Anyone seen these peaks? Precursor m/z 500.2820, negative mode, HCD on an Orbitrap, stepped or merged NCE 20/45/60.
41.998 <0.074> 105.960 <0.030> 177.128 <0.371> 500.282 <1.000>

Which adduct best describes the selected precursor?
[M-H]-
What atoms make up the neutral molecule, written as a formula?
C29H43NO4S
Give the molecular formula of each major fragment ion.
177.128 C12H17O-; 105.960 CNO3S-; 41.998 CNO-
Which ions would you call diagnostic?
41.998 = cyanate
Anyone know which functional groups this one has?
amide, sulfonamide, benzene ring
Give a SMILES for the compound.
CC(C)c1cc(C(C)C)c(CC(=O)NS(=O)(=O)Oc2c(C(C)C)cccc2C(C)C)c(C(C)C)c1
Identify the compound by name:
Avasimibe
